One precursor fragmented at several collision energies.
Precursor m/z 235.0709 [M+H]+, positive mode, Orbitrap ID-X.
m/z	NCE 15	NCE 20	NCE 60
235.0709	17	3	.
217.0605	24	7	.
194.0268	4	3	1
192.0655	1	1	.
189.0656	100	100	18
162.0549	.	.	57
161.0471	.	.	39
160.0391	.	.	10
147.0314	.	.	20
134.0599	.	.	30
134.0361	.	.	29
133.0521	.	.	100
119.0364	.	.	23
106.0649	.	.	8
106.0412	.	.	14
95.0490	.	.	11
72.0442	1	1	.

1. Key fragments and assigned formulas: 217.0605 C11H9N2O3+, 189.0656 C10H9N2O2+, 160.0391 C9H6NO2+
2. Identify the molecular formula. C11H10N2O4
3. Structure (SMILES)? c1(=O)c2cc(OC)ccc2cnn1CC(=O)O
